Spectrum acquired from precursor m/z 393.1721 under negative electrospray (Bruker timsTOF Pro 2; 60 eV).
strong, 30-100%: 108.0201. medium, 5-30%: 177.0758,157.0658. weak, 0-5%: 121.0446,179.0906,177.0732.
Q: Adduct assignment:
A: [M-H]-
Q: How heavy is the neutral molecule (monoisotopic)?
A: 394.1805
Q: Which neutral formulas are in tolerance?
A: C22H23FN4O2 (-2.9 ppm), C15H28F5N2O2P (-3.8 ppm), C25H27FOS (+6.9 ppm); 101 CHNOPSFCl formulas within 10 ppm
Q: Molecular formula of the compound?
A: C22H23FN4O2
Q: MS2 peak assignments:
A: 177.0732 C11H10FO-, 157.0658 C11H9O-, 121.0446 C8H6F-, 108.0201 C4H2N3O-
Q: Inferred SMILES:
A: O=C(Nc1ccn(CCc2ccncc2)n1)C1(c2ccc(F)cc2)CCOCC1
Q: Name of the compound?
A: 4-(4-fluorophenyl)-N-{1-[2-(pyridin-4-yl)ethyl]-1H-pyrazol-3-yl}oxane-4-carboxamide
